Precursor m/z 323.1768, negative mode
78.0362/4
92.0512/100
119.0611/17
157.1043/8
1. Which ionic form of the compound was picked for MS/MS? [M-H]-
2. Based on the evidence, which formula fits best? C20H24N2O2
3. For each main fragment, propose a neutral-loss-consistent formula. 157.1043 C12H13-, 119.0611 C7H7N2-, 92.0512 C6H6N-, 78.0362 C5H4N-
4. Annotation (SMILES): Cc1ccc(C2CCCC2N(C)Cc2ncccc2C(=O)O)cc1
5. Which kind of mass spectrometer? Bruker timsTOF Pro 2
6. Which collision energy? 40 eV
7. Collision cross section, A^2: 180.8
